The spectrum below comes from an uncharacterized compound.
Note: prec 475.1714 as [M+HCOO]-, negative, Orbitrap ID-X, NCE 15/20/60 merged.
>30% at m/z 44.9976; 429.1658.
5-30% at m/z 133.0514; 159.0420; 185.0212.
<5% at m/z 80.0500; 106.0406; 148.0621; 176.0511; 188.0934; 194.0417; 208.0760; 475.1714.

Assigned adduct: [M+HCOO]-. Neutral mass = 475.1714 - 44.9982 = 430.1732 Da.
Mass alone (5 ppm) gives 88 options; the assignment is C21H21F3N6O, error +0.7 ppm, RDBE 13.
Annotated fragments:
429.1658 C21H20F3N6O-, loss of formic acid from the adduct (CH2O2)
188.0934 C9H10N5-, loss of C13H12F3NO3
133.0514 C6H5N4-, loss of C16H17F3N2O3
Possible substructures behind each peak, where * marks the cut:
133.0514 *c1ccc2nnc(C)n2n1
Solution: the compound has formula C21H21F3N6O and SMILES c12ccc(N3CC4CN(C(=O)Cc5cccc(C(F)(F)F)c5)CC4C3)nn1c(C)nn2.
